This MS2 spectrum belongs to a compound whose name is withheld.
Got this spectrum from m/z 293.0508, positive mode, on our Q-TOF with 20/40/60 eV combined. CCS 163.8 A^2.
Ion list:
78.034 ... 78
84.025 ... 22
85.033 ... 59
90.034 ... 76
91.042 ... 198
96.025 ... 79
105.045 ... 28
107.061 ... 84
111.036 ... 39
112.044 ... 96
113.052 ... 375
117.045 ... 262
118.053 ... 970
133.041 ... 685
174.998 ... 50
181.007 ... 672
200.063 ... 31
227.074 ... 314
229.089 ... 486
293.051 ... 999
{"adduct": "[M+H]+", "formula": "C12H9FN4O2S", "smiles": "N(c1ccc(F)cn1)S(=O)(=O)c1c[nH]c2ncccc12", "name": "N-(5-fluoropyridin-2-yl)-1H-pyrrolo[2,3-b]pyridine-3-sulfonamide"}
